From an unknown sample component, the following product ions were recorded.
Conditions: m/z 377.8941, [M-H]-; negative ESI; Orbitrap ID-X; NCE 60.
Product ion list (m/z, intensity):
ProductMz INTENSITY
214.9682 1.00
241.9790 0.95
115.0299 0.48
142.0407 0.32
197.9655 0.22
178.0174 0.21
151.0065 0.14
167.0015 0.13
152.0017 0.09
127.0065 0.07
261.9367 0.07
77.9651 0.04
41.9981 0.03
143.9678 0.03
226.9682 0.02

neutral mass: 378.9022
precursor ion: C8H7Cl3N3O4S2-
fragments: 241.9790 C8H5ClN3O2S-; 214.9682 C7H4ClN2O2S-; 143.9678 C5H3ClNS-; 77.9651 NO2S-
formula: C8H8Cl3N3O4S2
rdbe: 5
class: Benzothiadiazines
groups: aniline nitrogen, sulfonamide, benzene ring, aryl chloride
smiles: NS(=O)(=O)c1cc2c(cc1Cl)NC(C(Cl)Cl)NS2(=O)=O
